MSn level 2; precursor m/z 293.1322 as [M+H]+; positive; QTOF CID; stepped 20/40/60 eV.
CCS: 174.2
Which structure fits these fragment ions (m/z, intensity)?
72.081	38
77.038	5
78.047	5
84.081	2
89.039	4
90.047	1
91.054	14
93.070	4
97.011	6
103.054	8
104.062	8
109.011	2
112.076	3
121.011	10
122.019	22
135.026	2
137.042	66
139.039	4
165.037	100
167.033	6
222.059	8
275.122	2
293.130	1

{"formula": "C15H20N2O2S", "groups": "amide, thioether, benzene ring, pyrrolidine", "smiles": "CSc1ccc(C)c(C(=O)NCC(=O)N2CCCC2)c1"}
